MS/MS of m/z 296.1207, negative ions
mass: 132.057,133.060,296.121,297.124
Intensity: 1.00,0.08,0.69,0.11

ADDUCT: [M-H]-
NEUTRAL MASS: 297.1277
FORMULA: C17H16FN3O
PRECURSOR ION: C17H15FN3O-
FRAGMENTS: 132.057 C7H6N3-
GROUPS: amide, benzene ring, imidazole, aryl fluoride
SMILES: CC(CC(=O)Nc1nc2ccccc2[nH]1)c1ccc(F)cc1
INSTRUMENT: Bruker timsTOF Pro 2
COLLISION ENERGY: 20 eV
CCS: 168.8
